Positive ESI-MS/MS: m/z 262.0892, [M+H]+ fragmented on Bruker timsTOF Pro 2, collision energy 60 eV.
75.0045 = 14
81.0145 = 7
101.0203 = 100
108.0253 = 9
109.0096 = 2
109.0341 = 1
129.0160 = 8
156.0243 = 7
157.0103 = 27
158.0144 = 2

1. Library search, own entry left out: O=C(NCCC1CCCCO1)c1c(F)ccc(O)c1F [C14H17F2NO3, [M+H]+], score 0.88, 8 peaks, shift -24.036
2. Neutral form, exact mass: 261.0813
3. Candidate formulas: C11H13F2NO4 (+2.5 ppm), C12H9F2N5 (-2.6 ppm), C10H11N7S (+8.7 ppm), C6H16FN3O5S (+9.4 ppm); 21 CHNOPSFCl formulas within 10 ppm
4. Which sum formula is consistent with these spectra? C11H13F2NO4
5. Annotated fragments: 157.0103 C7H3F2O2+; 129.0160 C6H3F2O+; 101.0203 C5H3F2+
6. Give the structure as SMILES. COCC(CO)NC(=O)c1ccc(O)c(F)c1F
